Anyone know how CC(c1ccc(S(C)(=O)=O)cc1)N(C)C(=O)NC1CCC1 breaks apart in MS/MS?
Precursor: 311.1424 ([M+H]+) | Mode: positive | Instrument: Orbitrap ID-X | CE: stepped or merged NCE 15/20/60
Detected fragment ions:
Big peaks (above 30% of base peak): [121.0645, 129.1023 [C6H13N2O+], 183.0477 [C9H11O2S+], 311.1430 [C15H23N2O3S+]]
Mid-size peaks (5-30%): [55.0540 [C4H7+], 72.0807 [C4H10N+], 93.0695, 103.0538 [C8H7+]]
